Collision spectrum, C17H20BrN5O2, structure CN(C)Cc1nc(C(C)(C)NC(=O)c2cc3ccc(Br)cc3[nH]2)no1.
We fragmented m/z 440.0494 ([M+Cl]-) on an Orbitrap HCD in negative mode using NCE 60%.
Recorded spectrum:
| m/e | intensity |
| :--- | :--- |
| 68.0011 | 11 |
| 78.9183 | 6 |
| 126.0667 | 100 |
| 193.9606 | 6 |
| 301.0089 | 5 |
